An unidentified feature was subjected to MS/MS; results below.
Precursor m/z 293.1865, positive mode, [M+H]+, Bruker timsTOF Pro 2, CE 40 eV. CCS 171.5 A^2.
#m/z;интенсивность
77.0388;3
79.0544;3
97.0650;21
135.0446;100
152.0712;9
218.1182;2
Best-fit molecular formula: C16H24N2O3
Putative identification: N-{[4-(dimethylamino)oxan-4-yl]methyl}-4H,5H,6H-cyclopenta[c]furan-1-carboxamide
Which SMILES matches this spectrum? CN(C)C1(CNC(=O)c2occ3c2CCC3)CCOCC1
